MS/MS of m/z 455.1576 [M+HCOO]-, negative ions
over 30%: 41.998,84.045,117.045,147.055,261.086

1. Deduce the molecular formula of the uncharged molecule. C21H22N4O5
2. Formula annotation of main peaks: 41.998 CNO-
3. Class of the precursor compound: Amino acids, peptides, and analogues
4. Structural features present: amide, lactam, urea, benzene ring
5. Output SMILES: O=C(CCCNC(=O)N1CC(=O)Nc2ccccc21)NCc1ccc2c(c1)OCO2
6. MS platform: Orbitrap ID-X
7. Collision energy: merged NCE 15/20/60
